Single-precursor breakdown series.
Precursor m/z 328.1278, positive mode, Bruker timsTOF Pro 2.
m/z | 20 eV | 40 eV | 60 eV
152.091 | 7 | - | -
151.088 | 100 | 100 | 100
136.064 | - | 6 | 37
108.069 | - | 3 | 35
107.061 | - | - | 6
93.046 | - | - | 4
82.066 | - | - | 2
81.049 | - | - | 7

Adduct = [M+H]+
Formula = C15H16F3N3O2
Smiles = c1c(F)ccc(OC(F)F)c1NC(=O)c1cc(C(C)C)n(C)n1
